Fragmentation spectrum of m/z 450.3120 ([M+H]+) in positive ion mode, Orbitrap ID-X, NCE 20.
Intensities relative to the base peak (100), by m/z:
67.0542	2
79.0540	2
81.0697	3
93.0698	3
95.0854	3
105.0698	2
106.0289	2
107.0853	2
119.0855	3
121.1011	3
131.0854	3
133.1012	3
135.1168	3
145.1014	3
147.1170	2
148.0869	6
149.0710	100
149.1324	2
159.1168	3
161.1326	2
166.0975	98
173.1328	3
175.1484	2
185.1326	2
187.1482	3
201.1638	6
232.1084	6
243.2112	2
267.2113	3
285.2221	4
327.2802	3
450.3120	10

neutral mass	449.3042
precursor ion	C28H40N3O2+
fragments	285.2221 C20H29O+, 232.1084 C12H14N3O2+, 201.1638 C15H21+, 187.1482 C14H19+, 166.0975 C8H12N3O+, 149.0710 C8H9N2O+, 148.0869 C8H10N3+, 131.0854 C10H11+
formula	C28H39N3O2
rdbe	11
groups	amide, pyridine
smiles	CCC=CCC=CCC=CCC=CCC=CCCCC(=O)NCCNC(=O)c1cccnc1
name	Nicodicosapent
